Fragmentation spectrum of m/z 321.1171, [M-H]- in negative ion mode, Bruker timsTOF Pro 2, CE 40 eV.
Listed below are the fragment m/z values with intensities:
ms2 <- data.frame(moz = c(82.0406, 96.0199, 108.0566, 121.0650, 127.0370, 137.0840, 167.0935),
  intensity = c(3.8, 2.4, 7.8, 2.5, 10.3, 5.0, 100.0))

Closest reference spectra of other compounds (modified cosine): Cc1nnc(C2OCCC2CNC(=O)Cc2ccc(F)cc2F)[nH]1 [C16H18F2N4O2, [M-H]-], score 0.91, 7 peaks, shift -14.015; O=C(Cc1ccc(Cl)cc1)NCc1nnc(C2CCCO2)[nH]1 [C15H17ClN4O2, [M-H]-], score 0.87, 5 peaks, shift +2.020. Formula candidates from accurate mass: C15H16F2N4O2 (+0.8 ppm), C11H22ClF3N2O3 (-8.5 ppm), C11H12F2N10 (+9.1 ppm), C13H18N6O2S (+9.9 ppm); 53 CHNOPSFCl formulas within 10 ppm. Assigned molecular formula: C15H16F2N4O2. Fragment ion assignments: 167.0935 C7H11N4O-, 127.0370 C7H5F2-, 108.0566 C5H6N3-. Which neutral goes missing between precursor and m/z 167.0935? C8H4F2O. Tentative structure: O=C(Cc1cc(F)ccc1F)NCC1CCOC1c1ncn[nH]1.
